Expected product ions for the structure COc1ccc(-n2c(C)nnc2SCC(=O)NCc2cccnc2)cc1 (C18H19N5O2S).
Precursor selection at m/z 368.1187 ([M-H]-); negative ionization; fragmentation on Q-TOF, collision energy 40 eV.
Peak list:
# m/z,intensidade,atribuição
96.0440,0.07,
106.0663,0.16,
113.0038,0.42,
132.0321,0.30,
136.0225,0.08,
137.0199,0.07,
147.0560,0.07,C8H7N2O-
173.0585,0.08,
188.0824,0.24,C10H10N3O-
205.0322,0.07,
220.0548,1.00,C10H10N3OS-
Ion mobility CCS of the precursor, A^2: 193.9
